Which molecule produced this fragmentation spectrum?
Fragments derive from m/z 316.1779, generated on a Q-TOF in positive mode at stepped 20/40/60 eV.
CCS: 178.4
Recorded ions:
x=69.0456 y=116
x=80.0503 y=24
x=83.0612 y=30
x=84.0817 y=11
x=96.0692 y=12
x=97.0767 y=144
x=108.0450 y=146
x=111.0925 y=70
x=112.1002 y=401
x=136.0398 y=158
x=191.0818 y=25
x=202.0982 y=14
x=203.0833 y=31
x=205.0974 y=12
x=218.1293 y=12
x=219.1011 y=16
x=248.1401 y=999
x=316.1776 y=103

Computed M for [M+H]+: 316.1779 - 1.0073 = 315.1706
Accurate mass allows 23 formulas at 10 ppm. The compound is C16H21N5O2 (+3.5 ppm, 9 rings plus double bonds).
Breaking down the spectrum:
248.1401 C13H18N3O2+, loss of C3H4N2
136.0398 C7H6NO2+, loss of C9H16N4
112.1002 C6H12N2+, loss of C10H10N3O2
108.0450 C6H6NO+, loss of C10H16N4O
97.0767 C5H9N2+, loss of C11H13N3O2
For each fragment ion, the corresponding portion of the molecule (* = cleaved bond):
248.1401 *C1CN(C(=O)c2cc(C)nc(O)c2)CCN1CC
136.0398 *C(=O)c1cc(C)nc(O)c1
112.1002 *C1CN(*)CCN1CC
108.0450 *c1cc(C)nc(O)c1
Final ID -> CCN1CCN(C(=O)c2cc(C)nc(O)c2)CC1c1ncc[nH]1 | C16H21N5O2
